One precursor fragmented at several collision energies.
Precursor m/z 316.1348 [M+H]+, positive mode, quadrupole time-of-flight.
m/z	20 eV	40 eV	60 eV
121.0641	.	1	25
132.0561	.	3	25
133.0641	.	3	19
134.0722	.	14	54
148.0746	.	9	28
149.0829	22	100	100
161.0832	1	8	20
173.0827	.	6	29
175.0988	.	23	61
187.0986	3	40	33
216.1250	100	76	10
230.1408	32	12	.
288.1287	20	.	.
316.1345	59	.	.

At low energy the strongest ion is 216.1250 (C11H14N5+), but at high energy 149.0829 (C7H9N4+) outgrows it.
MS2 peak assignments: 230.1408 C12H16N5+, 216.1250 C11H14N5+, 187.0986 C10H11N4+, 175.0988 C9H11N4+, 173.0827 C9H9N4+, 161.0832 C8H9N4+, 149.0829 C7H9N4+, 148.0746 C7H8N4+. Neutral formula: C14H17N7S. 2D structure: N1(Cc2csnn2)CCC(Nc2ccc3nc(C)cn3n2)C1.
